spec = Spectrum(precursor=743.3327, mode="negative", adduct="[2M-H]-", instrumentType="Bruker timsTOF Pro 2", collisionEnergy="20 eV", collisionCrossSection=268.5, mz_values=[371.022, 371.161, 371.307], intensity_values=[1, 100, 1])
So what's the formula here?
C21H20N6O
Parent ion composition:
C42H39N12O2-
What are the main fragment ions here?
371.161 C21H19N6O-
